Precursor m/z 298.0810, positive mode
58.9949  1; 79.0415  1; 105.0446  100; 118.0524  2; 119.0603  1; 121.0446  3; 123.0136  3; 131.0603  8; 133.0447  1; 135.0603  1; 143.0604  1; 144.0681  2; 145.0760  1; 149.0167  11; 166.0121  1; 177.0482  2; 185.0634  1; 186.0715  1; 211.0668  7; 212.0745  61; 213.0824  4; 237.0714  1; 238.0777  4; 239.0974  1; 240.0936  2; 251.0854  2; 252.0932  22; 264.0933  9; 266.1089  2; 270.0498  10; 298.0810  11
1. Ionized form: [M+H]+
2. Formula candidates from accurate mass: C16H12FN3S (+0.4 ppm), C15H14ClF2NO (+1.8 ppm), C14H14F2NO2P (+2.4 ppm), C8H16FN5O2S2 (+2.6 ppm); 20 CHNOPSFCl formulas within 5 ppm
3. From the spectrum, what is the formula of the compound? C16H12FN3S
4. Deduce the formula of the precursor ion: C16H13FN3S+
5. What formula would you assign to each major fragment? 270.0498 C14H9FN3S+; 264.0933 C16H11FN3+; 252.0932 C15H11FN3+; 238.0777 C14H9FN3+
6. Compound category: Imidazoles
7. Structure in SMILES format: n1c(-c2ccc(F)cc2)c(-c2ccncc2)n2c1SCC2
8. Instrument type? Orbitrap ID-X
9. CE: 60% (normalized)
